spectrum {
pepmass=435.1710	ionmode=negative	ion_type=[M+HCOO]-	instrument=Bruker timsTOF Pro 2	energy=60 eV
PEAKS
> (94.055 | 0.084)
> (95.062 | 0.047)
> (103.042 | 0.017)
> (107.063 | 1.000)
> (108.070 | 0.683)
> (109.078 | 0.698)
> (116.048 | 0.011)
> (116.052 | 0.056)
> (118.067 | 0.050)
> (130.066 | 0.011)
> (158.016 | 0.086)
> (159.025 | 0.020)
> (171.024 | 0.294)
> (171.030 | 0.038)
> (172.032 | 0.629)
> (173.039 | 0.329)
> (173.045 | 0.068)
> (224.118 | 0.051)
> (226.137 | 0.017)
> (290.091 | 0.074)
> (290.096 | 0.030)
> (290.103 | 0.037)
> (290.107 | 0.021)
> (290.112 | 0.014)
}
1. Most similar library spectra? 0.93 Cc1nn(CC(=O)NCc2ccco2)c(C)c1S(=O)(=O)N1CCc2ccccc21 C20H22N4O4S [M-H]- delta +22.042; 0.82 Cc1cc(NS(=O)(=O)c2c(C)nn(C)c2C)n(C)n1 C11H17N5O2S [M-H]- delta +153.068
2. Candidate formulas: C20H32Cl2O3 (-0.1 ppm), C19H26N4O3S (+0.6 ppm), C14H33Cl2N4O2P (+2.5 ppm), C16H22N8O4 (-9.2 ppm); 106 CHNOPSFCl formulas within 10 ppm
3. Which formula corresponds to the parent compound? C19H26N4O3S
4. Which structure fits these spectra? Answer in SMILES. CCC(C)NC(=O)Cn1nc(C)c(S(=O)(=O)N2CCc3ccccc32)c1C
